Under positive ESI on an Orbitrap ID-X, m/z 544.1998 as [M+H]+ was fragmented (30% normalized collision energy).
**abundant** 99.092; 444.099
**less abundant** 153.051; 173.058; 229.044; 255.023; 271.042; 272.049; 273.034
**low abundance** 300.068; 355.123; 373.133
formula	C27H28F3N5O2S
class	Trifluoromethylbenzenes
groups	amide, tertiary amine, benzene ring, piperazine, thiophene, imidazole, trifluoromethyl
smiles	CC(Oc1cc(-n2cnc3ccc(CN4CCN(C)CC4)cc32)sc1C(N)=O)c1ccccc1C(F)(F)F
